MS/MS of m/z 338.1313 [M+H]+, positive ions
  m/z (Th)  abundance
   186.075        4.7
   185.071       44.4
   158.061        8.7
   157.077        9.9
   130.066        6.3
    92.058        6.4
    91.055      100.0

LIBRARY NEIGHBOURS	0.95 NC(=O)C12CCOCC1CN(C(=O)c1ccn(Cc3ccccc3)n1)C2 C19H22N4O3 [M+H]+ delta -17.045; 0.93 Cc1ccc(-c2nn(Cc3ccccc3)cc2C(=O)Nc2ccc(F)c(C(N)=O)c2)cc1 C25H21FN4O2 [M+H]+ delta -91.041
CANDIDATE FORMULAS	C19H16FN3O2 (+4.1 ppm), C10H22ClF2N3O5 (+7.2 ppm), C16H17F6N (-7.4 ppm); 60 CHNOPSFCl formulas within 10 ppm
FORMULA	C19H16FN3O2
FRAGMENTS	185.071 C11H9N2O+, 157.077 C10H9N2+
GROUPS	amide, benzene ring, pyrazole, aryl fluoride
SMILES	O=C(c1ccn(Cc2ccccc2)n1)N1CCOc2ccc(F)cc21
INSTRUMENT	Bruker timsTOF Pro 2
COLLISION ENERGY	40 eV
